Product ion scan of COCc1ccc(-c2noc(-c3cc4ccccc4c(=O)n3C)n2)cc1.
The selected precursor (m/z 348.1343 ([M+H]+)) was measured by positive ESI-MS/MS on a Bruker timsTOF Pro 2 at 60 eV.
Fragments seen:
MZ  int
89.0392  100
131.0559  41
158.0611  30
116.0505  26
130.0663  22
103.0551  19
118.0422  13
159.0685  12
144.0453  7
143.0376  7
128.0506  4
115.0424  4
